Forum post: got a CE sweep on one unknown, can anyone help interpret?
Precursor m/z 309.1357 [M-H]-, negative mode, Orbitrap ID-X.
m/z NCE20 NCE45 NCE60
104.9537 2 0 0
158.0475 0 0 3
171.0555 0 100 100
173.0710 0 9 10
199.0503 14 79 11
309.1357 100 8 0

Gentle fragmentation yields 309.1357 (C17H17N4O2-) as the main ion, while stronger fragmentation makes 171.0555 (C10H7N2O-) the main ion.
FRAGMENTS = 199.0503 C11H7N2O2-; 173.0710 C10H9N2O-; 171.0555 C10H7N2O-
FORMULA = C17H18N4O2
SMILES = C(Cc1nc(=O)c2ccccc2[nH]1)C(=O)NCc1cccn1C
